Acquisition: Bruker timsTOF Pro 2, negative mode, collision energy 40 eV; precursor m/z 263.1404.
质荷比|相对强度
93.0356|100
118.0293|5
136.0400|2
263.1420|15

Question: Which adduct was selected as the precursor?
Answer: [M-H]-
Question: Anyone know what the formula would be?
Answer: C14H20N2O3
Question: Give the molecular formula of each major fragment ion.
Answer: 118.0293 C7H4NO-, 93.0356 C6H5O-
Question: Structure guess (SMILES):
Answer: O=C(NCCCN1CCOCC1)c1ccccc1O
Question: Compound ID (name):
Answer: 2-hydroxy-N-[3-(morpholin-4-yl)propyl]benzamide
